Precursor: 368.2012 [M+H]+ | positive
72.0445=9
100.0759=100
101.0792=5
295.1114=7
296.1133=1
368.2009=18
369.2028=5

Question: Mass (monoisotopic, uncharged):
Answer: 367.1930
Question: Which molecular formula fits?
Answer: C18H29N3O3S
Question: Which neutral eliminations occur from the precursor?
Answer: C4H11N (diethylamine) to 295.1114
Question: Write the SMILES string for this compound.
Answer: c1c(C)cc(C)c(S(=O)(=O)N2CCN(C(=O)N(CC)CC)CC2)c1C
Question: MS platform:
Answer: Bruker timsTOF Pro 2
Question: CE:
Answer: 20 eV
Question: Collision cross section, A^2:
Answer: 183.5
